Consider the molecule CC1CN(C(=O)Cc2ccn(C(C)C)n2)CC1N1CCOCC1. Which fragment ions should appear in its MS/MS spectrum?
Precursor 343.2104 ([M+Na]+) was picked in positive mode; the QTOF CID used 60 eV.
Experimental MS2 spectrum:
70.0663 | 32,
80.0490 | 41,
92.0497 | 100,
98.0969 | 38,
110.0596 | 56,
117.0574 | 13,
135.0561 | 39,
156.0699 | 11
CCS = 181.7
